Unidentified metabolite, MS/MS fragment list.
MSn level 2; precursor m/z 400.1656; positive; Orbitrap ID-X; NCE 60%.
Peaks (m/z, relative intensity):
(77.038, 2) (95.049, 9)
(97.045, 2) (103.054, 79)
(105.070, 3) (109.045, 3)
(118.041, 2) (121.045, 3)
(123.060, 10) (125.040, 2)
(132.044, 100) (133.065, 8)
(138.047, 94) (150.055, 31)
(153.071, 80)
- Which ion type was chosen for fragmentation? [M+H]+
- Based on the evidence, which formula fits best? C21H22FN3O4
- In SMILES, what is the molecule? CCn1c(=O)c2ccccc2n(CC(=O)NC(C)c2cc(F)ccc2OC)c1=O
